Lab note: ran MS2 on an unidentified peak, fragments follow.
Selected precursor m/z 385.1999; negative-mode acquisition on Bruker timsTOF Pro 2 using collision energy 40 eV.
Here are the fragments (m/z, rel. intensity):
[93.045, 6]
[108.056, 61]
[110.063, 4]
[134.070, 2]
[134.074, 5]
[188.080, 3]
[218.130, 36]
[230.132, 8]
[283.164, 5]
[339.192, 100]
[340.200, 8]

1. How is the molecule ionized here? [M+HCOO]-
2. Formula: C18H24N6O
3. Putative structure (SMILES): Cc1nccc(NCC2CCC(=O)N(C3CC3)C2c2cnn(C)c2)n1
4. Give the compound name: (5R,6S)-1-cyclopropyl-6-(1-methyl-1H-pyrazol-4-yl)-5-{[(2-methylpyrimidin-4-yl)amino]methyl}piperidin-2-one
